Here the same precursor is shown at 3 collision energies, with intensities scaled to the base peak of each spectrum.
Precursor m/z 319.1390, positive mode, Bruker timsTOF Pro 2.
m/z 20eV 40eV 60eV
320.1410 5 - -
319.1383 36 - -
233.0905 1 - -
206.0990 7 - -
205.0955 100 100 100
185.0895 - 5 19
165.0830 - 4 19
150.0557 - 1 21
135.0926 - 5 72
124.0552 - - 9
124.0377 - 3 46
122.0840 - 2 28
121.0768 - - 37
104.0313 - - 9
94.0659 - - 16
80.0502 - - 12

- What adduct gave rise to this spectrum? [M+H]+
- Give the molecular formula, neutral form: C13H17F3N4O2
- Tentative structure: COCc1noc(C(C)c2c(C)nn(CC(F)(F)F)c2C)n1
